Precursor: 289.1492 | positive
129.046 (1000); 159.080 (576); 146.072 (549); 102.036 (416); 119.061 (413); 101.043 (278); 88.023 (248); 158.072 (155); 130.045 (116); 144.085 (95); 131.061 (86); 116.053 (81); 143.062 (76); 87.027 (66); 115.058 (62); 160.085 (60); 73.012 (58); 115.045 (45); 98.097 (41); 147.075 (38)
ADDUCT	[M+H]+
FORMULA	C15H20N4S
PRECURSOR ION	C15H21N4S+
FRAGMENTS	159.080 C9H9N3+, 146.072 C8H8N3+, 129.046 C8H5N2+
SMILES	CCC1CN(Cc2nc(N)c3ccccc3n2)CCS1
INSTRUMENT	Bruker timsTOF Pro 2
COLLISION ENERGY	60 eV
CCS	168.5
